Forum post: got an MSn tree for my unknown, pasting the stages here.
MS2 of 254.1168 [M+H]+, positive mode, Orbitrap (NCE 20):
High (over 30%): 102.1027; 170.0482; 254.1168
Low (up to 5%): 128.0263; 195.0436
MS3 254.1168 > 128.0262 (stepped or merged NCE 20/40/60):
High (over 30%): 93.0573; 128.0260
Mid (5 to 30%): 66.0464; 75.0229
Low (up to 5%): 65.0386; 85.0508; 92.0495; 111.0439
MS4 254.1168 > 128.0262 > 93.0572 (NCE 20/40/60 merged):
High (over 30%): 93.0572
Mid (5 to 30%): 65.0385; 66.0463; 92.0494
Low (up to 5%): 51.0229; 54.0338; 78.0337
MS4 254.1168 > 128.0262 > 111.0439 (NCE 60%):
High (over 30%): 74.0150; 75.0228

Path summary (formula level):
C11H17ClN5+ -(C5H10N4)-> C6H7ClN+ -(Cl)-> C6H7N+
Q: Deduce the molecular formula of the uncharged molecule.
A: C11H16ClN5
Q: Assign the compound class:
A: Guanidines
Q: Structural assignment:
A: CC(C)N=C(N)N=C(N)Nc1ccc(Cl)cc1
Q: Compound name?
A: chlorguanide
